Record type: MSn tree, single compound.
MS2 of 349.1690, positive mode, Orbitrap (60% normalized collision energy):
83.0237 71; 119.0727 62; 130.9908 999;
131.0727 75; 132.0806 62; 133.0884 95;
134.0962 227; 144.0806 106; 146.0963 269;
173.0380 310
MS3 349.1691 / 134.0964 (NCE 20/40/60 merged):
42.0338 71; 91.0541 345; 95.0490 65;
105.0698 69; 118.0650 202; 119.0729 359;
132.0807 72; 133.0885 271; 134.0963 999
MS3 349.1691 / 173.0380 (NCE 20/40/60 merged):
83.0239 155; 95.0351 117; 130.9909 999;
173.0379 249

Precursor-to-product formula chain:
C17H25N4O2S+, minus C8H13N3O2S gives C9H12N+
C17H25N4O2S+, minus C11H16N2 gives C6H9N2O2S+
Q: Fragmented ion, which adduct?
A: [M+H]+
Q: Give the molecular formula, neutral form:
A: C17H24N4O2S
Q: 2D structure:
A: CC(C)n1cc(S(=O)(=O)N2CCN(C)CC2c2ccccc2)cn1
